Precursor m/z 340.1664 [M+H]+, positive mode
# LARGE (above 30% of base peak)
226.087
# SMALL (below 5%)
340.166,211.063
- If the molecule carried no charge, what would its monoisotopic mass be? 339.1583
- Which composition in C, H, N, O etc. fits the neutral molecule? C19H21N3O3
- Please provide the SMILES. COc1ccccc1Nc1ccccc1C(=O)NC1CCC(=O)NC1
- Which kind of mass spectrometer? Bruker timsTOF Pro 2
- Which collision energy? 20 eV
- Collision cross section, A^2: 184.4
